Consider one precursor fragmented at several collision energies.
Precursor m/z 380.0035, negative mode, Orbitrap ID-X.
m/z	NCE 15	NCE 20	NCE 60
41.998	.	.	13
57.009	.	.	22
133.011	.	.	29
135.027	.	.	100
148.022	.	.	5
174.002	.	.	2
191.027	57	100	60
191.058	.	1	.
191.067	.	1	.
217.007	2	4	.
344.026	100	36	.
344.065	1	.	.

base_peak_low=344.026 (C16H11ClN3O2S-); base_peak_high=135.027 (C8H7S-)
ADDUCT	[M+Cl]-
FRAGMENTS	344.026 C16H11ClN3O2S-, 135.027 C8H7S-, 133.011 C8H5S-, 57.009 CHN2O-, 41.998 CNO-
FORMULA	C16H12ClN3O2S
SMILES	O=C(NNC(=O)c1csc2ccccc12)Nc1cccc(Cl)c1
